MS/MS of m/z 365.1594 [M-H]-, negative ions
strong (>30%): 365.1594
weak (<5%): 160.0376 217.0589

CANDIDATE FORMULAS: C18H21F3N4O (-0.2 ppm), C10H25F3N6O3S (+1.6 ppm), C15H28ClFN4OS (+2.8 ppm), C21H20F2N4 (+2.9 ppm), C14H23N8O2P (-4.0 ppm); 32 CHNOPSFCl formulas within 5 ppm
FORMULA: C18H21F3N4O
GROUPS: amide; tertiary amine; benzene ring; piperidine; pyrazole; trifluoromethyl
SMILES: Cn1nccc1C1CCCN(CC(=O)Nc2cccc(C(F)(F)F)c2)C1
INSTRUMENT: Orbitrap ID-X
COLLISION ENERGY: NCE 20
